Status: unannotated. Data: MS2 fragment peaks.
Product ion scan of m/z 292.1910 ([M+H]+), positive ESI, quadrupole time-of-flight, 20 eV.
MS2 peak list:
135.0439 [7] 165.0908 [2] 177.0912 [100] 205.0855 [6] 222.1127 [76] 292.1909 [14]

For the [M+H]+ case the neutral comes to 292.1910 - 1.0073 = 291.1837 Da.
Note: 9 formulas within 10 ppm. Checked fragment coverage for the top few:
C17H25NO3 +1.0 ppm, 97%
C15H27F2NS +1.7 ppm, 43%
C12H26ClN5O +3.9 ppm, 56%
C11H26N5O2P +4.5 ppm, 3%
C10H22FN7O2 +6.3 ppm, 52%
Given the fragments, C17H25NO3 is the most plausible formula (+1.0 ppm; RDBE 6).
Can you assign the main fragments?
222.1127 C12H16NO3+, loss of C5H10
205.0855 C12H13O3+, loss of C5H13N
177.0912 C11H13O2+, loss of C6H13NO
135.0439 C8H7O2+, loss of C9H19NO
The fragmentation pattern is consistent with CCC(C)(C)NC(=O)COc1cccc2c1OC(C)(C)C2, formula C17H25NO3.
